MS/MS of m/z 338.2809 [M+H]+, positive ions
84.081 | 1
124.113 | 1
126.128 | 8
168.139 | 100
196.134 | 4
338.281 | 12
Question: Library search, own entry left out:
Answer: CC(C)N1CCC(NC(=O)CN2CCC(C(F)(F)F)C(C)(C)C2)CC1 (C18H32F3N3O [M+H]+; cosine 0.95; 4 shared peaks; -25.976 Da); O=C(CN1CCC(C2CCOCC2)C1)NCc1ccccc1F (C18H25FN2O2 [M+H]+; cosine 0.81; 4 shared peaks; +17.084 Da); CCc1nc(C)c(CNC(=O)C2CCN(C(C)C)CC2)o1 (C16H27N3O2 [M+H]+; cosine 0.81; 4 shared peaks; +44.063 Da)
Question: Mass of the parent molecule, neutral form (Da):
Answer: 337.2729
Question: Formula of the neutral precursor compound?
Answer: C19H35N3O2
Question: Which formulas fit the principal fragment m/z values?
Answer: 196.134 C11H18NO2+, 168.139 C10H18NO+, 126.128 C8H16N+
Question: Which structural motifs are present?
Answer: amide, tertiary amine, piperidine
Question: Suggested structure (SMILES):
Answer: CC(C)N1CCC(NC(=O)CN2CCC3(CCOCC3)CC2)CC1
Question: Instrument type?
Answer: Bruker timsTOF Pro 2
Question: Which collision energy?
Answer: 40 eV
Question: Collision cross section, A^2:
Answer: 191.9
